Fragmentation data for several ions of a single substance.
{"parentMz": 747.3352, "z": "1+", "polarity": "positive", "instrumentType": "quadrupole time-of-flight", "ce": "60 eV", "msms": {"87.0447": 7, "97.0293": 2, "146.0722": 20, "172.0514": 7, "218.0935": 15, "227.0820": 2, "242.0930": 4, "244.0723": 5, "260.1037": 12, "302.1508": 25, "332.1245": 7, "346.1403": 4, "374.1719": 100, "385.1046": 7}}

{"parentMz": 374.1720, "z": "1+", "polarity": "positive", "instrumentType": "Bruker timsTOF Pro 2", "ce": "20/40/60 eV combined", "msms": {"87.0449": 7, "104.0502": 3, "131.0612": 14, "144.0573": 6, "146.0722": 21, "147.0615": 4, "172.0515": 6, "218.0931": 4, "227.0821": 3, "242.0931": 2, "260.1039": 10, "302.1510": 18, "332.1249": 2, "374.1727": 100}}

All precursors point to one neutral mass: 373.1640 from 747.3352 as [2M+H]+, 373.1647 from 374.1720 as [M+H]+.
Formula: C19H23N3O5
Fragments: from the [M+H]+ precursor, 302.1510 C16H20N3O3+; 260.1039 C13H14N3O3+; 146.0722 C8H8N3+; 144.0573 C8H6N3+; 87.0449 C4H7O2+
Smiles: CC(C)OC1(c2nc(-c3ccc(N4CCCOC4=O)cc3)no2)CCOC1
Name: 3-(4-{5-[3-(propan-2-yloxy)oxolan-3-yl]-1,2,4-oxadiazol-3-yl}phenyl)-1,3-oxazinan-2-one
